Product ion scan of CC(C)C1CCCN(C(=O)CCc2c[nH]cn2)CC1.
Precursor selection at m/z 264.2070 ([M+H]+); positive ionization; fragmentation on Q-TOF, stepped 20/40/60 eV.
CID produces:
peak_mz,height [%]
68.0497,4
69.0703,2
81.0450,99
95.0607,40
123.0556,100
142.1594,85
264.2073,72
